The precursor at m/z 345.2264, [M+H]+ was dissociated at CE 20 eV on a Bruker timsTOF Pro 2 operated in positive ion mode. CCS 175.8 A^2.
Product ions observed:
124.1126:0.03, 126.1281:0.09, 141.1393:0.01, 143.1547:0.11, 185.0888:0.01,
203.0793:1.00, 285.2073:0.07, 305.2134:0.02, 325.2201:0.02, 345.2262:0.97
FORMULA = C17H27F3N4
GROUPS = secondary amine, tertiary amine, piperidine, imidazole, trifluoromethyl
SMILES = C1CCCn2c1nc(C(F)(F)F)c2CNCC1(C)CCN(C)CC1
